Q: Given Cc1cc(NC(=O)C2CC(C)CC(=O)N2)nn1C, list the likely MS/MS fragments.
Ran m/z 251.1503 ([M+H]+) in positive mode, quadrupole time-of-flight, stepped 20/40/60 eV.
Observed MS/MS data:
"Mass","Abundance"
"69.034","4"
"95.061","3"
"97.064","6"
"112.076","22"
"112.088","100"
"122.072","2"
"138.104","3"
"206.130","6"
"233.141","3"
"251.151","30"
CCS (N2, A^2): 164.0
